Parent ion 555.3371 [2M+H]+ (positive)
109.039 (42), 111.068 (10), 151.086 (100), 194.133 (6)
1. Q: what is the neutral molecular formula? C12H19N7O
2. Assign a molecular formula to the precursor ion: C24H39N14O2+
3. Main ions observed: 151.086 C8H11N2O+, 111.068 C4H7N4+, 109.039 C5H5N2O+
4. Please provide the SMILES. n1nnn(C)c1C(C)NC(=O)c1cc(C)n(C(C)C)n1
5. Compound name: 5-methyl-N-[1-(1-methyl-1H-1,2,3,4-tetrazol-5-yl)ethyl]-1-(propan-2-yl)-1H-pyrazole-3-carboxamide
6. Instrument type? Bruker timsTOF Pro 2
7. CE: 60 eV
8. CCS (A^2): 218.7
